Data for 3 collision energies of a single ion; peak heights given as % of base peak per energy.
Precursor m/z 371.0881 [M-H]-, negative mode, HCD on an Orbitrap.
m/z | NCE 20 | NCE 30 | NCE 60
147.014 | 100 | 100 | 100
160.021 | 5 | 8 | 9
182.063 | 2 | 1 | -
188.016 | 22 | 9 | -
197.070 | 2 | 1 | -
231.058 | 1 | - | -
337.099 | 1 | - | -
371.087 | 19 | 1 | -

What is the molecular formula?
C19H20N2O2S2
SMILES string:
O=C(CSc1c[nH]c2ccccc12)N1CCSC(c2ccco2)CC1
